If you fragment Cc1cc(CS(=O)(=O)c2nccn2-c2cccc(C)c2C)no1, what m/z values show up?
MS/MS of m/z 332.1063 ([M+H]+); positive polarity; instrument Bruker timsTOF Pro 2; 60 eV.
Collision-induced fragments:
mz: 115.054 117.065 130.066 131.073 144.081 156.069 169.077 171.092
Relative intensity: 18 29 40 22 51 65 27 100
ann: - - - - - - [C11H9N2+] [C11H11N2+]
CCS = 171.3
